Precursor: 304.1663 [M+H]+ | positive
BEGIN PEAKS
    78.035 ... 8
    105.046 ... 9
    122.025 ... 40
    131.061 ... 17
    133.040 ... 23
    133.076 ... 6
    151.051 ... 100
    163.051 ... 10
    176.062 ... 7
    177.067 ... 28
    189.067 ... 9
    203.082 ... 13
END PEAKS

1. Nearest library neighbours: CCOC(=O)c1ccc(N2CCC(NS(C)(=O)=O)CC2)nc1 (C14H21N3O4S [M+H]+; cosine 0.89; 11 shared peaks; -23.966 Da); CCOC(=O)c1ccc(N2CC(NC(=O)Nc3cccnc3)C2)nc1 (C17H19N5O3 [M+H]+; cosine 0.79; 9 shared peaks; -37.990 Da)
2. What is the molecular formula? C16H21N3O3
3. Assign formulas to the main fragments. 177.067 C9H9N2O2+, 151.051 C7H7N2O2+, 133.040 C7H5N2O+, 131.061 C8H7N2+, 122.025 C6H4NO2+
4. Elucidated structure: O=C(O)c1ccc(N2CCC(C(=O)N3CCCC3)CC2)nc1
5. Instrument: Bruker timsTOF Pro 2
6. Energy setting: 60 eV
7. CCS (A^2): 172.6
